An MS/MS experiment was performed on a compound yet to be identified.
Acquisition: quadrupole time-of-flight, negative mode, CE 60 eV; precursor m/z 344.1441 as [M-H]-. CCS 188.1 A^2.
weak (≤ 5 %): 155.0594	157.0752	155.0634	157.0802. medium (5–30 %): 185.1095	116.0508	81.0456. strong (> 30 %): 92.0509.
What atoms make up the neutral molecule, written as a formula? C18H23N3O2S
Proposed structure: CCCc1c(C(=O)NCC2(O)CCSC2)cnn1-c1ccccc1
